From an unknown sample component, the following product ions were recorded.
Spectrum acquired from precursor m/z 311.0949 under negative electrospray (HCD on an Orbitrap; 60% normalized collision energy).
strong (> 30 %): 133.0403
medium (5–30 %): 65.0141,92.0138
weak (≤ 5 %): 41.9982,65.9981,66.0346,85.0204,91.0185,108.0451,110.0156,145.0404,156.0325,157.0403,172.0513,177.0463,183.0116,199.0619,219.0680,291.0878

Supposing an [M-H]- ion, M works out to 311.0949 + 1.0073 = 312.1022 Da.
26 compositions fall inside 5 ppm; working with C16H13FN4O2 (-0.2 ppm; RDBE 12).
Fragment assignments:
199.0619 C10H7N4O-, loss of C6H5FO
108.0451 C6H6NO-, loss of C10H6FN3O
Verdict: Oc1cccc(Nc2ncc(F)c(Nc3cccc(O)c3)n2)c1 (formula C16H13FN4O2).
